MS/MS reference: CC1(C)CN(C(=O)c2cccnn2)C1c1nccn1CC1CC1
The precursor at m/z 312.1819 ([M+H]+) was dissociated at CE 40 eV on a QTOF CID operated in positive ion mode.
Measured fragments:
Dominant (over 30%) | 123.092; 177.139
Intermediate (5 to 30%) | 107.025; 136.051; 135.092; 79.030
Minor (up to 5%) | 121.076; 108.069
CCS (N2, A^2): 172.4
